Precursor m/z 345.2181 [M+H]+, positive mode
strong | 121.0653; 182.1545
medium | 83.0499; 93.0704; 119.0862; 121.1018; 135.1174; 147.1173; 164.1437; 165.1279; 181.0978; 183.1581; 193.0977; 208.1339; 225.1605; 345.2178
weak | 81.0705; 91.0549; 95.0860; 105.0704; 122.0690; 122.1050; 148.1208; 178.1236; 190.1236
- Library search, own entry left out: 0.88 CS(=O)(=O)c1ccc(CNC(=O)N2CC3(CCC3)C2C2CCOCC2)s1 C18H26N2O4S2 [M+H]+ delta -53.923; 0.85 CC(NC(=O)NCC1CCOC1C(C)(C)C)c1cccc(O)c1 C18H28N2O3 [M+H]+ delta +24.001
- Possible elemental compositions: C13H28N8OS (+0.4 ppm), C20H28N2O3 (+2.4 ppm), C18H30F2N2S (+3.0 ppm); 26 CHNOPSFCl formulas within 10 ppm
- Suggest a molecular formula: C20H28N2O3
- Label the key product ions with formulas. 182.1545 C11H20NO+; 181.0978 C9H13N2O2+; 121.0653 C8H9O+
- Give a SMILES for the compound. C1(C2CCOCC2)N(C(=O)NC(C)c2cccc(O)c2)CC12CCC2
- MS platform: Bruker timsTOF Pro 2
- Which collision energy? 20 eV
